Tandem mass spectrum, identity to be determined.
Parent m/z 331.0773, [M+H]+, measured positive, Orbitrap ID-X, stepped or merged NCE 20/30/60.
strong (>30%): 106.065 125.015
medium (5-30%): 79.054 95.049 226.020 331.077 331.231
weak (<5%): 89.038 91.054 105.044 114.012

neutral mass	330.0706
precursor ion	C16H16ClN4S+
fragments	226.020 C9H9ClN3S+; 125.015 C7H6Cl+; 106.065 C7H8N+
diagnostic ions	125.015 = chlorobenzyl, 91.054 = benzyl/tropylium
formula	C16H15ClN4S
rdbe	11
groups	thioether; benzene ring; aryl chloride
smiles	c1cccc(Cl)c1CSc1nncn1NCc1ccccc1
